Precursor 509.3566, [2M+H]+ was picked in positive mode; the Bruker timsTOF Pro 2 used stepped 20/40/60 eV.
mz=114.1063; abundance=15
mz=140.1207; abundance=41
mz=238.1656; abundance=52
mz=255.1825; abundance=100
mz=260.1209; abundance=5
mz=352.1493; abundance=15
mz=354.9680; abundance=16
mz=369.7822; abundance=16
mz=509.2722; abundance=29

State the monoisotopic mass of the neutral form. 254.1743. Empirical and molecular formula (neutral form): C12H22N4O2. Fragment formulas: 255.1825 C12H23N4O2+. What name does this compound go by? {[1-(pyrrolidine-3-carbonyl)piperidin-2-yl]methyl}urea. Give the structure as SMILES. NC(=O)NCC1CCCCN1C(=O)C1CCNC1.
